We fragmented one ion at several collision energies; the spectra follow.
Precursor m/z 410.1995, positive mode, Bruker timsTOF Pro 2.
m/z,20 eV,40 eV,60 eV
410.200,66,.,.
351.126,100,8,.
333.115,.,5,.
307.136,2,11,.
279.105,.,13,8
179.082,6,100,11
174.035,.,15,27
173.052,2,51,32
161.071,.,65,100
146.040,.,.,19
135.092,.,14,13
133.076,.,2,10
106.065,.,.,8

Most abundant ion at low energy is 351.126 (C19H16FN4O2+); at high energy it is 161.071 (C9H9N2O+).
State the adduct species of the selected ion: [M+H]+. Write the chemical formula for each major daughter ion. 351.126 C19H16FN4O2+; 307.136 C18H16FN4+; 279.105 C16H12FN4+; 174.035 C10H5FNO+; 173.052 C10H6FN2+; 161.071 C9H9N2O+; 146.040 C9H5FN+; 135.092 C8H11N2+. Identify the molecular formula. C22H24FN5O2. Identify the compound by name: 6-fluoro-N-({3-[(propan-2-yl)carbamoyl]-4H,5H,6H,7H-pyrazolo[1,5-a]pyridin-5-yl}methyl)quinoline-8-carboxamide. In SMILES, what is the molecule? CC(C)NC(=O)c1cnn2c1CC(CNC(=O)c1cc(F)cc3cccnc13)CC2.
